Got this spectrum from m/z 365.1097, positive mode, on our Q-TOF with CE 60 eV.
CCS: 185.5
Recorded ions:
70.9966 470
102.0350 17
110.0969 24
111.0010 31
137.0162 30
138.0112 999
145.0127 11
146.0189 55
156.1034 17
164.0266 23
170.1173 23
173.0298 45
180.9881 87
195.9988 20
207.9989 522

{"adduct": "[M+H]+", "formula": "C18H21ClN2O2S", "smiles": "CC1CCC(C(=O)O)C(C)N1Cc1csc(-c2ccc(Cl)cc2)n1"}
